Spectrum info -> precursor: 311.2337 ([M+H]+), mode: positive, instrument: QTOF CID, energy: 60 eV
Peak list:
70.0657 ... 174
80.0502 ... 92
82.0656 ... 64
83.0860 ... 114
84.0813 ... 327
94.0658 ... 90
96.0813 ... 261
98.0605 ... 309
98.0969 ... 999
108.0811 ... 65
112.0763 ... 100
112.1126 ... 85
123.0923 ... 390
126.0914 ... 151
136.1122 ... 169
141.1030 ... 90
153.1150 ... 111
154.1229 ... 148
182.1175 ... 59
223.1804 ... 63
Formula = C17H30N2O3
Name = N-cyclohexyl-1-{[3-(hydroxymethyl)oxetan-3-yl]methyl}piperidine-3-carboxamide
Smiles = O=C(NC1CCCCC1)C1CCCN(CC2(CO)COC2)C1
